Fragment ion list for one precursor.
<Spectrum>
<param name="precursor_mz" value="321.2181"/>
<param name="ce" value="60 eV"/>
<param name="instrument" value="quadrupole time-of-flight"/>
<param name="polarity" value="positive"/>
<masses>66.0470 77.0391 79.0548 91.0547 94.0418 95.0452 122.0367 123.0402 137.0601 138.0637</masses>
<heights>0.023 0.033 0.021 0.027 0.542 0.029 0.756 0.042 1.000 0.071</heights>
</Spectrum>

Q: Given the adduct [M+H]+, what is the neutral mass? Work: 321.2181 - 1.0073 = 320.2108 Da.
Formula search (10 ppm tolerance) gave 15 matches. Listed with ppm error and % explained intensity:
C11H28N8OS +0.5 ppm, 92%
C18H28N2O3 +2.6 ppm, 96%
C13H29ClN6O +5.3 ppm, 91%
C18H28N2O3 explains the most fragment signal, so it is taken as the formula (+2.6 ppm, 6 rings plus double bonds).
Observed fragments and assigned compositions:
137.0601 C8H9O2+, loss of C10H20N2O
122.0367 C7H6O2+, loss of C11H23N2O
94.0418 C6H6O+, loss of C12H23N2O2
77.0391 C6H5+, loss of C12H24N2O3; phenyl
Pieces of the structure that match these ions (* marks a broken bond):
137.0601 *Cc1ccc(O*)c(OC)c1
122.0367 *Oc1ccc(*)cc1OC
Output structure COc1cc(CNC(=O)CC(C)(C)N)ccc1OC1CCCC1, formula C18H28N2O3.
